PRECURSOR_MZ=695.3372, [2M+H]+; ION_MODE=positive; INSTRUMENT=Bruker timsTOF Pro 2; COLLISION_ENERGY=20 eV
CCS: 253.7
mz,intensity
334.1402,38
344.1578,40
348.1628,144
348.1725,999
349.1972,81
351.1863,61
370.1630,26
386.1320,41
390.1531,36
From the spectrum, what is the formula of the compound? C18H22FN3O3
